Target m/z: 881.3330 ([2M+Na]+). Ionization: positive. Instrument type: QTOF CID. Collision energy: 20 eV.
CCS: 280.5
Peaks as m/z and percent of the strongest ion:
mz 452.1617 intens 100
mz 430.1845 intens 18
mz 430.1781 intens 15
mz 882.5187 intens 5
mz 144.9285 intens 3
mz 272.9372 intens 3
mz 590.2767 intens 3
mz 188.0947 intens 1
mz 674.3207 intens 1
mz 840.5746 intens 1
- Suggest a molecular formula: C22H27N3O4S
- What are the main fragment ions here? 452.1617 C22H27N3NaO4S+
